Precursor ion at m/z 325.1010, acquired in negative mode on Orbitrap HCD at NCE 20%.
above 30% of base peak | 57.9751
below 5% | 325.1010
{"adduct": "[M-H]-", "formula": "C18H18N2O2S", "smiles": "CCOC(=O)C1=C(C)NC(=S)NC1c1ccc2ccccc2c1", "name": "ethyl 6-methyl-4-(2-naphthyl)-2-thioxo-1,2,3,4-tetrahydro-5-pyrimidinecarboxylate"}
